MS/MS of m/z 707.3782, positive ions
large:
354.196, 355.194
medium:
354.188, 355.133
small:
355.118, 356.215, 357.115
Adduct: [2M+H]+
Formula: C19H23N5O2
Instrument: Bruker timsTOF Pro 2
Collision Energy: 20 eV
Ccs: 269.2
